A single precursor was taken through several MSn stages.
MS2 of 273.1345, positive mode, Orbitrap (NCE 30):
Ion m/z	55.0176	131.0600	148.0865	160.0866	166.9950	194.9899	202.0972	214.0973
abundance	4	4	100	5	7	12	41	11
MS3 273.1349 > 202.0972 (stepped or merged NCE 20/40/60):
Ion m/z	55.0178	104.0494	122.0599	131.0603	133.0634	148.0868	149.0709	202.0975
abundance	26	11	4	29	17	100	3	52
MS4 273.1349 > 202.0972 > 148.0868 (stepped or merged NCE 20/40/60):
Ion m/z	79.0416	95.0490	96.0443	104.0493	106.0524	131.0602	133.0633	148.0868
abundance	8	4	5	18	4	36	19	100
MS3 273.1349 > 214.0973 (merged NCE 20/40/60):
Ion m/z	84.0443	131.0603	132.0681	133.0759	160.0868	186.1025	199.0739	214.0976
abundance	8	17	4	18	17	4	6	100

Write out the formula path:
C14H17N4O2+ -(C3H5NO)-> C11H12N3O+ -(C3H2O)-> C8H10N3+
C14H17N4O2+ -(C2H5NO)-> C12H12N3O+
ADDUCT: [M+H]+
FORMULA: C14H16N4O2
SMILES: C1C(c2nc(-c3ncccc3CC)no2)CN1C(C)=O
